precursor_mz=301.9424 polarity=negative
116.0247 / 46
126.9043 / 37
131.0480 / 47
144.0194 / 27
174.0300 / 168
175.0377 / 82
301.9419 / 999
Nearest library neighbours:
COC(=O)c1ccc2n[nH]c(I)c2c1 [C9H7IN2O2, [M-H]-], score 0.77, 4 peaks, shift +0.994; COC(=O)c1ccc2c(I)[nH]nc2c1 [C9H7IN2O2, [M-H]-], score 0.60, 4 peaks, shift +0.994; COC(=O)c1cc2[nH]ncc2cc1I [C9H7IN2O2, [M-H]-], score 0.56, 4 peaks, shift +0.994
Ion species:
[M-H]-
Monoisotopic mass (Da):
302.9505
Determine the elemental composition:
C8H6IN3O2
Fragmentation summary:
175.0377 C8H5N3O2-, 174.0300 C8H4N3O2-, 131.0480 C7H5N3-, 126.9043 I-, 116.0247 C6H2N3-
Canonical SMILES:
c1(I)[nH]nc2ncc(C(=O)OC)cc12
Molecule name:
METHYL 3-IODO-1H-PYRAZOLO[3,4-B]PYRIDINE-5-CARBOXYLATE
Instrument:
Orbitrap ID-X
Collision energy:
20% (normalized)
